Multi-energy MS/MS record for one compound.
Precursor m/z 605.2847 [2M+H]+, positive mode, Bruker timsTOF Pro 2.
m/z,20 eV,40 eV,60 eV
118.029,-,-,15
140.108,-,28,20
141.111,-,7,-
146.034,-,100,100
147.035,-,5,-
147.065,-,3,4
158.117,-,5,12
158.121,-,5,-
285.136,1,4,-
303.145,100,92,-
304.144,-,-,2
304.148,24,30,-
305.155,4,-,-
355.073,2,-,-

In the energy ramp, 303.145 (C15H19N4O3+) starts as the base peak and 146.034 (C7H4N3O+) ends as it.
Q: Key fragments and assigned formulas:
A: 303.145 C15H19N4O3+; 158.117 C8H16NO2+; 146.034 C7H4N3O+; 140.108 C8H14NO+
Q: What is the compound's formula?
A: C15H18N4O3
Q: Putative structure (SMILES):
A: C(CC1CCCCN1C(=O)c1ccc2[nH]nnc2c1)C(=O)O
